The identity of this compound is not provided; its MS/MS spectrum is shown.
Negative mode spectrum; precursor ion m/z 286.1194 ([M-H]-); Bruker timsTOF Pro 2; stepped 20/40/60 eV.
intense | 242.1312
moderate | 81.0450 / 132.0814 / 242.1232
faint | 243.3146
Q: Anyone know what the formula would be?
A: C15H17N3O3
Q: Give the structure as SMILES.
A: Cc1cccc(C(NC(=O)c2ccnn2C)C(=O)O)c1C
